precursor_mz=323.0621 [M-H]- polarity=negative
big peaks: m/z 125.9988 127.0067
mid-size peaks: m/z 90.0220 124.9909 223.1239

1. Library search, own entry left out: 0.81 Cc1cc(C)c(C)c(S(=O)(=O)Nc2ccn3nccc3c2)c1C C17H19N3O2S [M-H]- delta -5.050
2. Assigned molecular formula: C15H17ClN2O2S
3. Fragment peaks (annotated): 127.0067 C5H4ClN2-, 125.9988 C5H3ClN2-, 124.9909 C5H2ClN2-
4. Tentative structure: Cc1cc(C)c(C)c(S(=O)(=O)Nc2ccc(Cl)cn2)c1C
5. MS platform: Orbitrap ID-X
6. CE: NCE 60%
